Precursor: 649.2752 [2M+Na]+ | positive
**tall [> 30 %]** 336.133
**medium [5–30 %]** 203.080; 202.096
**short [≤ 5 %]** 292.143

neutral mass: 313.1426
formula: C17H19N3O3
precursor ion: C34H38N6NaO6+
fragments: 202.096 C9H13N3NaO+
groups: carboxylic acid; amide; benzene ring; pyrazole
name: 2-[(1-cyclopentyl-1H-pyrazol-3-yl)formamido]-2-phenylacetic acid
smiles: C1CCCC1n1ccc(C(=O)NC(C(=O)O)c2ccccc2)n1
instrument: Bruker timsTOF Pro 2
collision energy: 40 eV
ccs: 257.1
